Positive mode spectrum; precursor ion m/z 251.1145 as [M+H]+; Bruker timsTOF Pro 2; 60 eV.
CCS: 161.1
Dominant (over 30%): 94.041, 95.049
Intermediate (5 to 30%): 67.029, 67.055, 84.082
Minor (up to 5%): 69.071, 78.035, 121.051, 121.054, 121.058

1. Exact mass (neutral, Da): 250.1066
2. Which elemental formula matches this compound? C11H14N4O3
3. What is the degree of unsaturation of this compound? 7
4. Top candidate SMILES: Nc1nccnc1C(=O)NC1CCCC1C(=O)O
